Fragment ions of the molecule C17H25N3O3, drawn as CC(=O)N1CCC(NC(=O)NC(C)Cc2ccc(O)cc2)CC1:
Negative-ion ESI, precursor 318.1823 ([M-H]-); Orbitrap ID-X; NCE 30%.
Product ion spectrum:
Ion m/z|I|annotation
41.9981|581|CNO-
58.0293|41|C2H4NO-
59.0245|44|CH3N2O-
133.0652|999|C9H9O-
141.1026|37|C7H13N2O-
142.0980|28|C6H12N3O-
150.0917|952|C9H12NO-
184.1083|494|C8H14N3O2-
276.1708|36|C15H22N3O2-
318.1816|165|C17H24N3O3-
